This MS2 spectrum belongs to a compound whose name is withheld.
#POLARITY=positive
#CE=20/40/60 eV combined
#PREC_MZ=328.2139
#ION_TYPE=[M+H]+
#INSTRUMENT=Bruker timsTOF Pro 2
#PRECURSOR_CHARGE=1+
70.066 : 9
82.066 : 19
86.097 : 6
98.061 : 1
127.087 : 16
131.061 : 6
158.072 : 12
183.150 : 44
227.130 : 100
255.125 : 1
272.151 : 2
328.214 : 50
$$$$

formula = C18H25N5O
smiles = CC(C)(C)NC(=O)C1CCCN1Cc1ncnn1-c1ccccc1
